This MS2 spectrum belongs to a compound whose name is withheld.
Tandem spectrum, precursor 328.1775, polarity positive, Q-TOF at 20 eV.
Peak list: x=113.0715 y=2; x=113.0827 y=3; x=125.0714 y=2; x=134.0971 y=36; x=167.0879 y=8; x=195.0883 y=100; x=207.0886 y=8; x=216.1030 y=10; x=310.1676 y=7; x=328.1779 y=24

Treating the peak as [M+H]+ leaves a neutral of 328.1775 - 1.0073 = 327.1702 Da.
Of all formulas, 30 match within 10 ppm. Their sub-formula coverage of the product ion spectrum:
C14H22FN5O3 -1.4 ppm, 94%
C17H21N5O2 +2.1 ppm, 95%
C12H22ClN9 +4.8 ppm, 89%
Fragment-based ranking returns C17H21N5O2; error = +2.1 ppm, RDBE = 10.
Subformula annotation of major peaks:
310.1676 C17H20N5O+, loss of water (H2O)
216.1030 C13H14NO2+, loss of C4H8N4
207.0886 C9H11N4O2+, loss of C8H11N
195.0883 C8H11N4O2+, loss of C9H11N
134.0971 C9H12N+, loss of C8H10N4O2
Annotation: Cc1cccc(N2CC(C(=O)Nc3nnn(C)c3C)CC2=O)c1C, C17H21N5O2
